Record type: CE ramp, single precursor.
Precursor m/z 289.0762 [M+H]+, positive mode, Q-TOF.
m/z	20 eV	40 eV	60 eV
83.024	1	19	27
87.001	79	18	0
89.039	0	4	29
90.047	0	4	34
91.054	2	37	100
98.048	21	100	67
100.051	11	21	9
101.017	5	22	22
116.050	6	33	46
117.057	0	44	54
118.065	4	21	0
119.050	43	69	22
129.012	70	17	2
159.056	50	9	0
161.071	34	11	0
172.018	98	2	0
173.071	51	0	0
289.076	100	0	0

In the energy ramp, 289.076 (C13H13N4O2S+) starts as the base peak and 91.054 (C7H7+) ends as it.
{"fragments": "161.071 C9H9N2O+; 159.056 C9H7N2O+; 129.012 C4H5N2OS+; 101.017 C3H5N2S+; 98.048 C4H6N2O+; 91.054 C7H7+; 90.047 C7H6+; 89.039 C7H5+", "formula": "C13H12N4O2S", "name": "2-{[(5-methyl-1,3,4-oxadiazol-2-yl)methyl]sulfanyl}-5-(2-methylphenyl)-1,3,4-oxadiazole", "smiles": "Cc1nnc(CSc2nnc(-c3ccccc3C)o2)o1"}
